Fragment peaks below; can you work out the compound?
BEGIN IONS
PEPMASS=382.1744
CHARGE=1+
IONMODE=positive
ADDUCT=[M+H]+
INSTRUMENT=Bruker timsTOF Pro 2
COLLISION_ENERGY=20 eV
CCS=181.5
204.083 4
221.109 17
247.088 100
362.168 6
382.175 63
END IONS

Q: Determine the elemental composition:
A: C19H22F3N3O2
Q: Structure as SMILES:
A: O=C(NCC1CCCC1(F)F)N1CCC(c2noc3cc(F)ccc23)CC1
